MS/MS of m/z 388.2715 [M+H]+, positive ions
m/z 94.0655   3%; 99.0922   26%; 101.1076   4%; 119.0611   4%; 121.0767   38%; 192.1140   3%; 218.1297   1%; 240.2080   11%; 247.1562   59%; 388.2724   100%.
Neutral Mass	387.2634
Formula	C21H33N5O2
Precursor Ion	C21H34N5O2+
Fragments	247.1562 C13H19N4O+, 240.2080 C13H26N3O+, 121.0767 C7H9N2+, 119.0611 C7H7N2+, 101.1076 C5H13N2+, 99.0922 C5H11N2+, 94.0655 C6H8N+
Smiles	CN(C(=O)CN1CCN(C(=O)C2CCc3cn[nH]c3C2)CC1)C1CCCCC1
Instrument	Bruker timsTOF Pro 2
Collision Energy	20/40/60 eV combined
Ccs	206.0
